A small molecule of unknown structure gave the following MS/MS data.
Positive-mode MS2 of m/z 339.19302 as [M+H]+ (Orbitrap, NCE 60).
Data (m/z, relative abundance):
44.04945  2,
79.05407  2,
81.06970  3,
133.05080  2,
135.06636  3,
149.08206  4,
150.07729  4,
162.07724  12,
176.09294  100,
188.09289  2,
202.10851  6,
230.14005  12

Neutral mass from [M+H]+: 339.19302 - 1.0073 = 338.1857 Da.
We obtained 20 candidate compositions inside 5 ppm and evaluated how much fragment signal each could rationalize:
C10H24ClFN10 -0.2 ppm, 13%
C18H22N6O +0.7 ppm, 100%
C15H23FN6O2 -2.7 ppm, 100%
Rather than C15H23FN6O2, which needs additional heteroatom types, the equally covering C18H22N6O is selected (+0.7 ppm, RDBE 11).
Top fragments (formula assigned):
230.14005 C12H16N5+, loss of C6H7NO
202.10851 C10H12N5+, loss of C8H11NO
176.09294 C8H10N5+, loss of C10H13NO
162.07724 C7H8N5+, loss of C11H15NO
150.07729 C6H8N5+, loss of C12H15NO
135.06636 C6H7N4+, loss of C12H16N2O
81.06970 C6H9+, loss of C12H14N6O
The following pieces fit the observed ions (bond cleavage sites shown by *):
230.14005 *CC1CCCN(c2ncnc3c2ncn3C)C1
150.07729 *N(*)c1ncnc2c1ncn2C
135.06636 *c1ncnc2c1ncn2C
Annotation: Cc1cccc(OCC2CCCN(c3ncnc4c3ncn4C)C2)n1, C18H22N6O
